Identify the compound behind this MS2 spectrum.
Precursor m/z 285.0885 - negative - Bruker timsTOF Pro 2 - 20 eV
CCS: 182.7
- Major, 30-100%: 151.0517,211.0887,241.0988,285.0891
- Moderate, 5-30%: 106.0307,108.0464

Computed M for [M-H]-: 285.0885 + 1.0073 = 286.0958
A 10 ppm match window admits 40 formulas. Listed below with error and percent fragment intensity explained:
C15H14N2O4 +1.5 ppm, 100%
C12H15FN2O5 -2.5 ppm, 100%
C10H15ClN6O2 +4.5 ppm, 100%
C9H15N6O3P +5.1 ppm, 100%
C8H11FN8O3 +6.9 ppm, 100%
Rather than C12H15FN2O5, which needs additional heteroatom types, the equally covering C15H14N2O4 is selected (+1.5 ppm, RDBE 10).
Working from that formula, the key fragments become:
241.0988 C14H13N2O2-, loss of carbon dioxide (CO2)
211.0887 C13H11N2O-, loss of C2H2O3
151.0517 C7H7N2O2-, loss of C8H6O2
108.0464 C6H6NO-, loss of C9H7NO3
106.0307 C6H4NO-, loss of C9H9NO3
Structural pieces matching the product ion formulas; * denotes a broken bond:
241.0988 *c1ccc(CNC(=O)c2ccc(OC)nc2)cc1
211.0887 *c1ccc(CNC(=O)c2ccc(*)nc2)cc1
151.0517 *NC(=O)c1ccc(OC)nc1
108.0464 *c1ccc(OC)nc1
Result: 4-{[(6-methoxypyridin-3-yl)formamido]methyl}benzoic acid | C15H14N2O4 | COc1ccc(C(=O)NCc2ccc(C(=O)O)cc2)cn1
A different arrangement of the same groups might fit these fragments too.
